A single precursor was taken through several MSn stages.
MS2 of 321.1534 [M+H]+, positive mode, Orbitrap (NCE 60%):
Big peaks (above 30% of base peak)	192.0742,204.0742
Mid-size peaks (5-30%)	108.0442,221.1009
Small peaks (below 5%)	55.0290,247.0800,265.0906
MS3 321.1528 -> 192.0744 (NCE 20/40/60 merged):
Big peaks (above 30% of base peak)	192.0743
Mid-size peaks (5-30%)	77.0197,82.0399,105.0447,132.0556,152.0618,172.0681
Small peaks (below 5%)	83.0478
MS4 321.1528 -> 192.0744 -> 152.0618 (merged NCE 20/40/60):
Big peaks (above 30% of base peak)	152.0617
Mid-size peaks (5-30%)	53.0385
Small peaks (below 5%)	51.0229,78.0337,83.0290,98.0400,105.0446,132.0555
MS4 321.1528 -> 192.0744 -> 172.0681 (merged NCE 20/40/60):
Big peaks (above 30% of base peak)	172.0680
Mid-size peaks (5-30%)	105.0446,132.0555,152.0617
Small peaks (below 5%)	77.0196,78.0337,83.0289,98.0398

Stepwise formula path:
C13H20F3N4O2+ -(C6H11NO2)-> C7H9F3N3+ -(F2H2)-> C7H7FN3+
C13H20F3N4O2+ -(C6H11NO2)-> C7H9F3N3+ -(FH)-> C7H8F2N3+
1. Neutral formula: C13H19F3N4O2
2. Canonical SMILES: CC(C)(C)OC(=O)NCc1nnc2n1CC(C(F)(F)F)CC2
